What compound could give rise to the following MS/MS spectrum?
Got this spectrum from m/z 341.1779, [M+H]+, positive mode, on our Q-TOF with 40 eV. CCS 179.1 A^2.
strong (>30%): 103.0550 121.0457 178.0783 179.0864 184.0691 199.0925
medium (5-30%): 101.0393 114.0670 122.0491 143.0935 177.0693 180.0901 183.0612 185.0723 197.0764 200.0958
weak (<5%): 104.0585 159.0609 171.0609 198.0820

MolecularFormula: C19H21FN4O
SMILES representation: CN(C)c1noc(CNC(Cc2ccccc2)c2ccccc2F)n1
Give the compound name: 5-({[1-(2-fluorophenyl)-2-phenylethyl]amino}methyl)-N,N-dimethyl-1,2,4-oxadiazol-3-amine
